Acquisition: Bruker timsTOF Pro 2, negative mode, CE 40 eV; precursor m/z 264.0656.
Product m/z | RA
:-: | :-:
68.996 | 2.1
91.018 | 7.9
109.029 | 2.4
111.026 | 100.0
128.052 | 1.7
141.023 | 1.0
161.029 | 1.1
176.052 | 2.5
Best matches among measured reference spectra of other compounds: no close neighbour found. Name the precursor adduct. [M-H]-. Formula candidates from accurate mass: C11H11F4NO2 (+1.1 ppm), C11H20ClNS2 (+1.2 ppm), C11H17ClFNOS (+9.6 ppm); 27 CHNOPSFCl formulas within 10 ppm. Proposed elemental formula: C11H11F4NO2. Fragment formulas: 111.026 C6H4FO-, 91.018 C6H3O-. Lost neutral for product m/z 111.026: C5H6F3NO. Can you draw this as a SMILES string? CC(Oc1ccccc1F)C(=O)NCC(F)(F)F.
